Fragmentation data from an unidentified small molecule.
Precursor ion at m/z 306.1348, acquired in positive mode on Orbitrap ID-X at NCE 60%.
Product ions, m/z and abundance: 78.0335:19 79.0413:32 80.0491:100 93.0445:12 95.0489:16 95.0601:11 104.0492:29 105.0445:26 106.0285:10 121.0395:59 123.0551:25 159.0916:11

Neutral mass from [M+H]+: 306.1348 - 1.0073 = 305.1275 Da.
Tolerance 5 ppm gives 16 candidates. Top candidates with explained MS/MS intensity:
C17H15N5O -0.4 ppm, 100%
C9H19N7O3S +1.7 ppm, 97%
C12H15F4N5 +3.8 ppm, 69%
C14H16FN5O2 -4.2 ppm, 100%
Coverage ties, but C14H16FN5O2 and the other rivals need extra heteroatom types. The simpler C17H15N5O is right (-0.4 ppm; RDBE 13).
Sub-formulas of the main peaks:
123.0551 C6H7N2O+, loss of C11H9N3
121.0395 C6H5N2O+, loss of C11H11N3
105.0445 C6H5N2+, loss of C11H11N3O
93.0445 C5H5N2+, loss of C12H11N3O
80.0491 C5H6N+, loss of C12H10N4O
79.0413 C5H5N+, loss of C12H11N4O
78.0335 C5H4N+, loss of C12H12N4O
Q: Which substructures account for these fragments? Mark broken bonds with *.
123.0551 *NC(=O)c1ccncc1
121.0395 *NC(=O)c1ccncc1
80.0491 *c1ccncc1
79.0413 *c1ccncc1
Our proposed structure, Cc1cn(-c2ccccc2)nc1C=NNC(=O)c1ccncc1, matches the formula C17H15N5O.
